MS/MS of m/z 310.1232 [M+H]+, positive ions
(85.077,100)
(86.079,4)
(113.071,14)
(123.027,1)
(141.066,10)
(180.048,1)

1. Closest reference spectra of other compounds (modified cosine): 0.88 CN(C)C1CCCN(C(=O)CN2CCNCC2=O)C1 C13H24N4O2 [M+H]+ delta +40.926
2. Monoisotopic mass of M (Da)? 309.1147
3. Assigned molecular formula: C14H19N3O3S
4. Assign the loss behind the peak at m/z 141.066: C8H11NOS
5. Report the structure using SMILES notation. O=C1CNCCN1CC(=O)N1CCOC(c2cccs2)C1
6. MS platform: Bruker timsTOF Pro 2
7. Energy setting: 40 eV
8. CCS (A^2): 168.7
